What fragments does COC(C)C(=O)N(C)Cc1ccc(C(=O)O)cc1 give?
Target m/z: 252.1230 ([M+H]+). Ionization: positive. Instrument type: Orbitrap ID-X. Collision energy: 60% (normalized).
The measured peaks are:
         #   m/z (Th)    rel_int        Ion
===========================================
         1    135.044         35    C8H7O2+
         2    107.049        100     C7H7O+
         3    105.070          5      C8H9+
         4    103.054          2      C8H7+
         5     95.049          7     C6H7O+
         6     79.054          6      C6H7+
         7     59.049         27     C3H7O+
         8     44.049          2     C2H6N+
